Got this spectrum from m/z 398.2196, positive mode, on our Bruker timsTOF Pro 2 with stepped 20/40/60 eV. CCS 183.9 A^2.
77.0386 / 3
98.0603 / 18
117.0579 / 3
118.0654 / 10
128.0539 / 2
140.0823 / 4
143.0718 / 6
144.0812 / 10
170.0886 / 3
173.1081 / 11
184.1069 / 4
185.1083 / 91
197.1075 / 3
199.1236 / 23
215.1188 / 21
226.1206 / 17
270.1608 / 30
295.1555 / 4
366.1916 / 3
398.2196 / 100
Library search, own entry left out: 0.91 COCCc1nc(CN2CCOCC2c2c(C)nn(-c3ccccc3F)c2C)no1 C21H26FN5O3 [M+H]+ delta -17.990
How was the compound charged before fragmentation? [M+H]+
Monoisotopic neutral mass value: 397.2114
Formulas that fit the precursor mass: C21H27N5O3 (+2.4 ppm), C18H33F2NO4S (+6.3 ppm), C16H25F2N9O (-6.8 ppm); 55 CHNOPSFCl formulas within 10 ppm
What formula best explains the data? C21H27N5O3
Formula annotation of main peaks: 270.1608 C16H20N3O+; 215.1188 C13H15N2O+; 199.1236 C13H15N2+; 185.1083 C12H13N2+; 184.1069 C8H14N3O2+; 173.1081 C11H13N2+; 140.0823 C6H10N3O+; 98.0603 C5H8NO+
Are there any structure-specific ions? 77.0386 = phenyl
Give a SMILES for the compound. COCCc1nc(CN2CCOCC2c2c(C)nn(-c3ccccc3)c2C)no1
